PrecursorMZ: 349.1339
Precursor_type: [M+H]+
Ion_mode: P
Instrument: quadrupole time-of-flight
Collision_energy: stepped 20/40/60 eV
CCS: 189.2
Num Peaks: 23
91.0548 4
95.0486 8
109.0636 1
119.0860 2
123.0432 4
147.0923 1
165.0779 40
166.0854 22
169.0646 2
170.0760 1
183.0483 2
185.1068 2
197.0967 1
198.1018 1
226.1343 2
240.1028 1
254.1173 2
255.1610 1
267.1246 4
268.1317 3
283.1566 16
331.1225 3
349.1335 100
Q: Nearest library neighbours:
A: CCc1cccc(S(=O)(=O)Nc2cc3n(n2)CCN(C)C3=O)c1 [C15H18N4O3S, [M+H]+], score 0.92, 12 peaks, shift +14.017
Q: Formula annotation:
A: C16H20N4O3S
Q: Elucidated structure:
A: CCCc1ccc(S(=O)(=O)Nc2cc3n(n2)CCN(C)C3=O)cc1
Q: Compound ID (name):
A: N-{5-methyl-4-oxo-4H,5H,6H,7H-pyrazolo[1,5-a]pyrazin-2-yl}-4-propylbenzene-1-sulfonamide
